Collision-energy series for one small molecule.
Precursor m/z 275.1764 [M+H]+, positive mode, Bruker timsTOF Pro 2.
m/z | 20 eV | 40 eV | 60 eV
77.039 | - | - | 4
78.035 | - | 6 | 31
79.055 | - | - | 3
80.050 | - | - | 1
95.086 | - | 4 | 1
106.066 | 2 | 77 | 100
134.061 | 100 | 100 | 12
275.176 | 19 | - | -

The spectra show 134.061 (C8H8NO+) as the strongest signal at low energy, with 106.066 (C7H8N+) taking its place at high energy.
FRAGMENTS: 134.061 C8H8NO+, 106.066 C7H8N+, 78.035 C5H4N+
FORMULA: C16H22N2O2
SMILES: O=C(CCc1ccccn1)NCC12CCCC1OCC2
NAME: rac-N-{[(3aR,6aR)-hexahydro-2H-cyclopenta[b]furan-3a-yl]methyl}-3-(pyridin-2-yl)propanamide
